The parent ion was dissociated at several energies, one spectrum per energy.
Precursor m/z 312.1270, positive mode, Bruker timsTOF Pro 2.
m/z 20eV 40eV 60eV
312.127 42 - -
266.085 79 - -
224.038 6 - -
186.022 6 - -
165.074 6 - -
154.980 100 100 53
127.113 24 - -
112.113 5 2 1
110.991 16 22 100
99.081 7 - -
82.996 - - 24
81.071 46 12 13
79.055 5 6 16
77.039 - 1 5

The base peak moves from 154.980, C6H3O3S+, at the lowest energy to 110.991, C5H3OS+, at the highest.
{"adduct": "[M+H]+", "fragments": "266.085 C13H16NO3S+, 154.980 C6H3O3S+, 127.113 C8H15O+, 110.991 C5H3OS+, 82.996 C4H3S+, 81.071 C6H9+, 79.055 C6H7+", "formula": "C15H21NO4S", "smiles": "CCOC1CC(N(C)C(=O)c2ccc(C(=O)O)s2)C1(C)C", "name": "5-[(3-ethoxy-2,2-dimethylcyclobutyl)(methyl)carbamoyl]thiophene-2-carboxylic acid"}
